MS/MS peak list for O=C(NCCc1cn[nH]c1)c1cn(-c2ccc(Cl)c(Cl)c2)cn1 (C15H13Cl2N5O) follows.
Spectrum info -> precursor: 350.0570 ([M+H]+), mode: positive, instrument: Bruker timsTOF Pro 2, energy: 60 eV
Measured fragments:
Product m/z,norm. int.,ion
95.061,14,C5H7N2+
144.961,30,C6H3Cl2+
147.996,25,
149.003,11,
156.961,29,
171.972,53,
172.969,13,
176.014,71,
183.972,100,
204.009,31,
210.983,18,C9H5Cl2N2+
238.978,74,C10H5Cl2N2O+
CCS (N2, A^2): 185.8
